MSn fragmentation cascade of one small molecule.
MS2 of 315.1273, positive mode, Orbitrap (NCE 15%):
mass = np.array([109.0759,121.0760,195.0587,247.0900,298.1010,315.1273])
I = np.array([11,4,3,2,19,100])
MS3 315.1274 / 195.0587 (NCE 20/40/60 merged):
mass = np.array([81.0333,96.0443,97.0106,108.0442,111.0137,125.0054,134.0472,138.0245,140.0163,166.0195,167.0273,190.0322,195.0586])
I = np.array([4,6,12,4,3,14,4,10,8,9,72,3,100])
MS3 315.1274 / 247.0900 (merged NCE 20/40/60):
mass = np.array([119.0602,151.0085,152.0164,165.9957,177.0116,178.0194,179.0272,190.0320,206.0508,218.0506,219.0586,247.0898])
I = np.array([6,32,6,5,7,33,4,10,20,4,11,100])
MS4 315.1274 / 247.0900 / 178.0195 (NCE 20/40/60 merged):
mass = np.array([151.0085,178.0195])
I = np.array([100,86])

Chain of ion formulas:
C16H19N4OS+, minus C7H8N2 gives C9H11N2OS+
C16H19N4OS+, minus C3H4N2 gives C13H15N2OS+, minus C5H9 gives C8H6N2OS+
ADDUCT	[M+H]+
FORMULA	C16H18N4OS
SMILES	CCOc1ccc2nc(N3CC(Cn4ccnc4)C3)sc2c1
